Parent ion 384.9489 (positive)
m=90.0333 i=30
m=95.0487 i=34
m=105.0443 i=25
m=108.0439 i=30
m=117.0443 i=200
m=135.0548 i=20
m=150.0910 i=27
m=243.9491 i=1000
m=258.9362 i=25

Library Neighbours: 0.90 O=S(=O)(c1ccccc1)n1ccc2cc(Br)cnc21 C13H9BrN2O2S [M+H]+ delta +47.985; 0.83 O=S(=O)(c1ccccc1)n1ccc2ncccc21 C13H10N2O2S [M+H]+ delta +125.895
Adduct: [M+H]+
Neutral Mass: 383.9429
Formula: C13H9IN2O2S
Precursor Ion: C13H10IN2O2S+
Groups: benzene ring; pyridine
Smiles: O=S(=O)(c1ccccc1)n1c(I)cc2cccnc21
Instrument: Orbitrap ID-X
Collision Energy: 60% (normalized)
